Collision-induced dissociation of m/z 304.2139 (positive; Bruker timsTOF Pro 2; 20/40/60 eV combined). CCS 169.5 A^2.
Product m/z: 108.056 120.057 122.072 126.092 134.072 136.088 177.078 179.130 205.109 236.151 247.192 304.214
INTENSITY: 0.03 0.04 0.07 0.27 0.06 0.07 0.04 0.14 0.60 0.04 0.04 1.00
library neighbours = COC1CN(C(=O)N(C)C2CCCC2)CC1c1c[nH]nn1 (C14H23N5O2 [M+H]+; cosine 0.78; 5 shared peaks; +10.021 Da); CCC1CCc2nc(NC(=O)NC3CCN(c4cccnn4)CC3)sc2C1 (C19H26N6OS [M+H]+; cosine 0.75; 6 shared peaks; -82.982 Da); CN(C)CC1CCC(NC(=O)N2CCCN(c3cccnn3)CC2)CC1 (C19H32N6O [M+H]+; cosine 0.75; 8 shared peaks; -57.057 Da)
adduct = [M+H]+
candidate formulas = C13H26FN5O2 (-1.4 ppm), C16H25N5O (+2.4 ppm), C15H30ClN3O (-3.7 ppm), C13H29N5OS (-8.8 ppm); 8 CHNOPSFCl formulas within 10 ppm
formula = C16H25N5O
precursor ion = C16H26N5O+
fragments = 205.109 C10H13N4O+; 179.130 C9H15N4+; 136.088 C7H10N3+; 126.092 C7H12NO+; 122.072 C6H8N3+
rdbe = 7
smiles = CN(C(=O)N1CCCN(c2cccnn2)CC1)C1CCCC1
name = N-cyclopentyl-N-methyl-4-(pyridazin-3-yl)-1,4-diazepane-1-carboxamide
